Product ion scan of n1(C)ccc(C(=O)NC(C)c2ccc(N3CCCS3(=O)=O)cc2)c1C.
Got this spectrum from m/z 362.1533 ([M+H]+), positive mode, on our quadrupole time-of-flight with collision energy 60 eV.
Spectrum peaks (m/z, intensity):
strong (>30%): 132.0815
medium (5-30%): 104.0500 104.0626 105.0701 117.0579 122.0605 130.0657 224.0750
